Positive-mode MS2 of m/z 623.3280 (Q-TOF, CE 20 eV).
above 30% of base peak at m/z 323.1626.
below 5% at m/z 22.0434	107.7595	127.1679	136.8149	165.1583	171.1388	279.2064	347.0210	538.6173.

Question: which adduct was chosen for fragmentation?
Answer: [2M+Na]+
Question: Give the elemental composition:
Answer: C15H20N6O
